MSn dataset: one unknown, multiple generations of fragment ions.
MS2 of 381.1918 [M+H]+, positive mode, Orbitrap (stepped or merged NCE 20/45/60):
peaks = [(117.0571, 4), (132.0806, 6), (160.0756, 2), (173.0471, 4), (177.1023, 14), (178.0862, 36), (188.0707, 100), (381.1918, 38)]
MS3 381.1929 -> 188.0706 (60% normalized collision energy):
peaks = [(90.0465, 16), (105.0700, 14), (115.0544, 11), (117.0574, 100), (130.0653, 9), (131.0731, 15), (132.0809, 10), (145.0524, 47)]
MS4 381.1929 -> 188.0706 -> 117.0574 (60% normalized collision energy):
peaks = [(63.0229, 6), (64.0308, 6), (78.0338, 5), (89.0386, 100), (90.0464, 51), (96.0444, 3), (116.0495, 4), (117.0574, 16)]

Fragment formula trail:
C21H25N4O3+ -(C10H15N3O)-> C11H10NO2+ -(C3H3O2)-> C8H7N+
1. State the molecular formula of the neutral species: C21H24N4O3
2. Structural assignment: CC1(C)C(=O)Nc2cc(C(=O)NCc3cccc(N4CCOCC4)n3)ccc21
